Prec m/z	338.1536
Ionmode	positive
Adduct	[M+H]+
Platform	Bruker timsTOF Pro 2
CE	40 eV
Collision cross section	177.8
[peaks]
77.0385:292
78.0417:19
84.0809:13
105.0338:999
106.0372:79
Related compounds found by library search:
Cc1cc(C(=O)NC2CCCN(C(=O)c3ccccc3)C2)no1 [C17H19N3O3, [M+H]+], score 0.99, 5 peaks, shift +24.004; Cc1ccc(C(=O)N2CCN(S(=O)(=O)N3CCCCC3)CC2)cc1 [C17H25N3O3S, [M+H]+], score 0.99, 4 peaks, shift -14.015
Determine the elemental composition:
C16H23N3O3S
Formula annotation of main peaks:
105.0338 C7H5O+, 77.0385 C6H5+
Is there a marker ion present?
105.0338 = benzoyl; 77.0385 = phenyl
Top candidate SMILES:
O=S(=O)(N1CCCCC1)N1CCN(C(=O)c2ccccc2)CC1
